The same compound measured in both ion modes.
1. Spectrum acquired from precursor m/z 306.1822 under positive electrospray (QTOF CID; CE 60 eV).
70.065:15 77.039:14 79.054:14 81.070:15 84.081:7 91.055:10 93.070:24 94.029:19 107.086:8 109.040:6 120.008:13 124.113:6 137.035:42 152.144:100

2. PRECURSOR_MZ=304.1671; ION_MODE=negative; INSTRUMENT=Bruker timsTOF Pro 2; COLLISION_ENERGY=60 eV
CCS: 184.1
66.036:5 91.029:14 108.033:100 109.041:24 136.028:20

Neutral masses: 305.1749 from 306.1822 as [M+H]+; 305.1744 from 304.1671 as [M-H]-.
formula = C16H23N3O3
fragments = from the [M-H]- precursor, 136.028 C6H4N2O2-; 109.041 C5H5N2O-; 108.033 C5H4N2O-; 91.029 C5H3N2-; 66.036 C4H4N-
smiles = NC(=O)c1c[nH]c(C(=O)N2CCCC2C2CCCCC2O)c1
